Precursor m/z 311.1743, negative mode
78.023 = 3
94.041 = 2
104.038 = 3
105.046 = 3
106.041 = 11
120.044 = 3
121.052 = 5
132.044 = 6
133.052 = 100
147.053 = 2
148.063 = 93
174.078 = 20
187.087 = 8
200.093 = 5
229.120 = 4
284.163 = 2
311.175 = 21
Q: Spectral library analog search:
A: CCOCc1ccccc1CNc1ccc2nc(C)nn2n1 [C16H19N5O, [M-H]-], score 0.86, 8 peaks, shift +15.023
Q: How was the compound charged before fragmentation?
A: [M-H]-
Q: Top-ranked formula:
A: C15H20N8
Q: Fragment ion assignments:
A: 200.093 C10H10N5-, 187.087 C9H9N5-, 174.078 C8H8N5-, 148.063 C6H6N5-, 133.052 C6H5N4-, 132.044 C6H4N4-, 121.052 C5H5N4-, 106.041 C5H4N3-
Q: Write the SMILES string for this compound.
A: Cc1nnc2ccc(NC3CCCN(c4cnn(C)c4)C3)nn12
Q: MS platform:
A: Bruker timsTOF Pro 2
Q: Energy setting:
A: 40 eV
Q: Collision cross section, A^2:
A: 177.3
